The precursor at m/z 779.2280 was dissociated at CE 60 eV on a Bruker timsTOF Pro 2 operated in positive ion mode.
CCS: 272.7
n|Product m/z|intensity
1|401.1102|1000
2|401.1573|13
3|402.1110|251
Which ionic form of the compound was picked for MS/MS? [2M+Na]+
Neutral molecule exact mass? 378.1191
Proposed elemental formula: C19H17F3N2O3
